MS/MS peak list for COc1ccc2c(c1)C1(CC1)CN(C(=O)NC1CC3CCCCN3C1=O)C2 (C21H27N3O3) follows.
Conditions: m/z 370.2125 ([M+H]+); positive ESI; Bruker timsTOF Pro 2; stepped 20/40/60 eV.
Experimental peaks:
Major [30-100%]:
370.2131 [C21H28N3O3+], 190.1234 [C12H16NO+], 173.0969 [C12H13O+], 181.0981 [C9H13N2O2+], 158.0737 [C9H8N3+]
Moderate [5-30%]:
153.1030 [C8H13N2O+], 138.0922 [C8H12NO+], 115.0548 [C9H7+], 141.0704 [C11H9+], 84.0813 [C5H10N+], 188.1081 [C12H14NO+], 128.0627 [C10H8+], 160.0770 [C10H10NO+], 143.0498 [C10H7O+], 145.0655 [C10H9O+], 130.0784 [C10H10+]
Minor [0-5%]:
129.0702 [C10H9+], 143.0856 [C11H11+], 216.1024 [C13H14NO2+], 110.0971 [C7H12N+]
